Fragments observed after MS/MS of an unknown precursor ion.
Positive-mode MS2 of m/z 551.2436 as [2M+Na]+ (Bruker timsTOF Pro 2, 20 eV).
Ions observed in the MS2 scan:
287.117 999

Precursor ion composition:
C28H34F2N4NaO4+
Give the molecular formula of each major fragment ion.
287.117 C14H17FN2NaO2+
m/z 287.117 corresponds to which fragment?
C14H17FN2NaO2+
Which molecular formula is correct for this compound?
C14H17FN2O2
What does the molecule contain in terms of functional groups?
amide; lactam; benzene ring; aryl fluoride
Compound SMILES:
Cc1cc(NC(=O)C2CCN(C)C(=O)C2)ccc1F
